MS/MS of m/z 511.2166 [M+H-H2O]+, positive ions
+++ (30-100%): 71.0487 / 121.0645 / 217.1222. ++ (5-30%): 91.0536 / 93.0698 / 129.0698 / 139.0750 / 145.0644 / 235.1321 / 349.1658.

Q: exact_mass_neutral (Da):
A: 528.2207
Q: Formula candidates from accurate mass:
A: C17H39F2N4O8PS (+0.9 ppm), C22H28N10O6 (+1.1 ppm), C25H36O12 (-1.5 ppm), C15H37Cl2F2N10O2P (+2.9 ppm); 194 CHNOPSFCl formulas within 5 ppm
Q: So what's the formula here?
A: C25H36O12
Q: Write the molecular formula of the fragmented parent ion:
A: C25H35O11+
Q: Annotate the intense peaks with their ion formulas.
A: 235.1321 C14H19O3+, 217.1222 C14H17O2+, 139.0750 C8H11O2+, 121.0645 C8H9O+, 71.0487 C4H7O+
Q: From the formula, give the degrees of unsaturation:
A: 8
Q: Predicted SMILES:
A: OCC=CC#CC#CC=CCCC(CCO)OC1OC(CO)C(O)C(O)C1OC1OCC(O)C(O)C1O
Q: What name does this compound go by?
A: Coreoside b
Q: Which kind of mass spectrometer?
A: Orbitrap ID-X
Q: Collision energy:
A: 20% (normalized)
